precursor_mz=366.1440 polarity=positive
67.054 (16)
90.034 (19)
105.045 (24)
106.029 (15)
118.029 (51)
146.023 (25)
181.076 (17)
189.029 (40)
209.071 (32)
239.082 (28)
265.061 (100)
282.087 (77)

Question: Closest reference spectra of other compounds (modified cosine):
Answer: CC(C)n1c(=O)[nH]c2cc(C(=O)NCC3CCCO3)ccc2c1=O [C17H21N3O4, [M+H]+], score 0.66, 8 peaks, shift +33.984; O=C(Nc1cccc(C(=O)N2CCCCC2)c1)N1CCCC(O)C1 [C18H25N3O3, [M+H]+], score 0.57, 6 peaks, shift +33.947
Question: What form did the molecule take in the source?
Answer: [M+H]+
Question: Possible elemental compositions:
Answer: C10H25F2N5O3S2 (+0.1 ppm), C12H23N5O6S (-0.5 ppm), C13H21F6N3S (+1.9 ppm), C20H19N3O4 (-2.3 ppm), C11H18F3N9S (+2.5 ppm); 41 CHNOPSFCl formulas within 5 ppm
Question: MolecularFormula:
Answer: C20H19N3O4
Question: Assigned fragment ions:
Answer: 282.087 C15H12N3O3+, 265.061 C15H9N2O3+, 239.082 C14H11N2O2+, 209.071 C13H9N2O+, 189.029 C9H5N2O3+
Question: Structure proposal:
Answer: O=C(NC(CO)C1CC1)c1ccc2c(=O)n(-c3ccccc3)c(=O)[nH]c2c1
Question: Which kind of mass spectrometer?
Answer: Orbitrap ID-X, MSn scans merged into one pseudo-MS2
Question: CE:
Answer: NCE 20/30/40/60 merged
